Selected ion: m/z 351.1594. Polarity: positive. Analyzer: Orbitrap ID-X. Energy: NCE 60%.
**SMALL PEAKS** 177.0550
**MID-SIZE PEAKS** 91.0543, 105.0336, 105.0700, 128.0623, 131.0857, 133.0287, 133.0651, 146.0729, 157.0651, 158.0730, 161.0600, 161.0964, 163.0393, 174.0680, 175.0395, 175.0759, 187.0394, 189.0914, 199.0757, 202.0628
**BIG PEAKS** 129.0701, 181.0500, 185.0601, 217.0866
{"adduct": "[M+H]+", "neutral_mass": "350.1518", "precursor_ion": "C22H23O4+", "fragments": "217.0866 C13H13O3+; 185.0601 C12H9O2+; 174.0680 C11H10O2+; 133.0287 C8H5O2+; 129.0701 C10H9+", "formula": "C22H22O4", "rdbe": "12", "class": "Organoheterocyclic compounds > Benzopyrans > 1-benzopyrans", "groups": "ketone; methoxy; benzene ring", "smiles": "COc1ccc(C=CC(=O)c2ccc(OC)c3c2OC(C)(C)C=C3)cc1", "name": "Millepachine"}
